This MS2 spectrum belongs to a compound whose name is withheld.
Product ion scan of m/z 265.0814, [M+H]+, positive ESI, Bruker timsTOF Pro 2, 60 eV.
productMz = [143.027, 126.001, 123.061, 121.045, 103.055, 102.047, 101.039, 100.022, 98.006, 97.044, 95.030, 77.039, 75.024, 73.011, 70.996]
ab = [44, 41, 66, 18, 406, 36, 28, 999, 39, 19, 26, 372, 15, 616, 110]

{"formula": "C13H13FN2OS", "smiles": "Cc1ncsc1C(=O)NC(C)c1ccc(F)cc1"}
